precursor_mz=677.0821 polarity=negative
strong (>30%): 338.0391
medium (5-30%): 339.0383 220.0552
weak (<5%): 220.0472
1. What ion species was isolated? [2M-H]-
2. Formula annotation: C14H14ClN3O3S
3. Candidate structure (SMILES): CCc1nnsc1C(=O)N(CC(=O)O)Cc1ccc(Cl)cc1
4. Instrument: Bruker timsTOF Pro 2
5. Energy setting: 20 eV
6. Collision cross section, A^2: 249.4
